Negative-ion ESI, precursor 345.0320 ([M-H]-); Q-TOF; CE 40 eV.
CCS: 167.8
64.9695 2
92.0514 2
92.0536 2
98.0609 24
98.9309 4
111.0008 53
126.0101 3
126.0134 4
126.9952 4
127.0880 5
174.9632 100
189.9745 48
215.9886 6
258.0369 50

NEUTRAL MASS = 346.0390
CANDIDATE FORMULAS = C12H21ClFO2PS2 (-0.1 ppm), C13H15ClN2O5S (+0.7 ppm), C7H7F5N8OS (+2.6 ppm), C9H17Cl2N4O4P (+8.2 ppm); 136 CHNOPSFCl formulas within 10 ppm
FORMULA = C13H15ClN2O5S
FRAGMENTS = 258.0369 C11H13ClNO2S-, 174.9632 C6H4ClO2S-, 111.0008 C6H4Cl-
SMILES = C1(C(N)=O)CCCN(S(=O)(=O)c2ccc(C(=O)O)cc2Cl)C1
